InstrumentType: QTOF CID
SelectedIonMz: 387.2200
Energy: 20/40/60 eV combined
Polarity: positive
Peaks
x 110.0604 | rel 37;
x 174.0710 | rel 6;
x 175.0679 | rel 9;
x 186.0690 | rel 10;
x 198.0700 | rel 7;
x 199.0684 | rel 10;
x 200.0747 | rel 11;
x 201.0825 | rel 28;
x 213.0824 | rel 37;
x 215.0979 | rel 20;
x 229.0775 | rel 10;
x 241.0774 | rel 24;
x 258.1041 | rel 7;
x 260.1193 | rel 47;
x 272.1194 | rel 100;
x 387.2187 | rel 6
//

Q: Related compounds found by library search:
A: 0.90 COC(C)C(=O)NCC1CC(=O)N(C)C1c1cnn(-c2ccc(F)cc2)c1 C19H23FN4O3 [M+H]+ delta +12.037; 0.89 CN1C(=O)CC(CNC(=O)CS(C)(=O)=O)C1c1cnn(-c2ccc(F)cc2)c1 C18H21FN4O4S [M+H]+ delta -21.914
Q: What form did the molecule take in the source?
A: [M+H]+
Q: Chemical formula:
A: C21H27FN4O2
Q: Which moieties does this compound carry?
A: amide; lactam; benzene ring; pyrazole; aryl fluoride
Q: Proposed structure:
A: c1cc(F)ccc1-n1cc(C2C(CNC(=O)CCC(C)C)CC(=O)N2C)cn1
